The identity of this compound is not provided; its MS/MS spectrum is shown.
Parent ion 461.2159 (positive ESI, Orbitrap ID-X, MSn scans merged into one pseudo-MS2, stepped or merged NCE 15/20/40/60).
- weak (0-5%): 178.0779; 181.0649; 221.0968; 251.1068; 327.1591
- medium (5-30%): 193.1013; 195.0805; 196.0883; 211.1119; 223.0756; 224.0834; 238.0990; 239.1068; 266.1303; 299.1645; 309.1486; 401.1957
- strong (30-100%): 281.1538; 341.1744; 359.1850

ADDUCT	[M+H]+
PRECURSOR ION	C25H33O8+
FRAGMENTS	359.1850 C21H27O5+; 341.1744 C21H25O4+; 299.1645 C19H23O3+; 281.1538 C19H21O2+; 266.1303 C18H18O2+; 239.1068 C16H15O2+; 238.0990 C16H14O2+; 211.1119 C15H15O+
FORMULA	C25H32O8
RDBE	10
SMILES	COC(=O)C1(C)CCC(OC(C)=O)C2(C)c3c(O)cc(C(C)C)cc3C(=O)C(OC(C)=O)C12
